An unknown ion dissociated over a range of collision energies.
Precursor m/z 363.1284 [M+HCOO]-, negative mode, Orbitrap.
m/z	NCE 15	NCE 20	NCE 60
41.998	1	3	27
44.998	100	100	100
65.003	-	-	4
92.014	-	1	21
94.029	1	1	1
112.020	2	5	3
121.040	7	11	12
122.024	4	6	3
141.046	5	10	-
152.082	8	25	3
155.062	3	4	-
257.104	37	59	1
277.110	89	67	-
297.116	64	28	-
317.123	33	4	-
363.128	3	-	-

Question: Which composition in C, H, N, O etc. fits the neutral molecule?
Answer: C13H17F3N4O2
Question: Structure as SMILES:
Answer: CC(C(=O)N1CC(C(N)=O)C(C(F)(F)F)C1)c1cnn(C)c1
